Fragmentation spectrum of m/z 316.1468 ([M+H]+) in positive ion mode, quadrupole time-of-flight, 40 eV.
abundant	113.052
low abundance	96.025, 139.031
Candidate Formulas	C17H18FN3O2 (+3.9 ppm), C9H23ClFN7S (-4.1 ppm), C20H17N3O (+7.5 ppm), C12H16F3N7 (-7.6 ppm), C22H18FN (-8.9 ppm); 35 CHNOPSFCl formulas within 10 ppm
Formula	C17H18FN3O2
Fragments	113.052 C5H6FN2+
Smiles	O=C(NCc1ccccc1OC1CCC1)Nc1ccncc1F
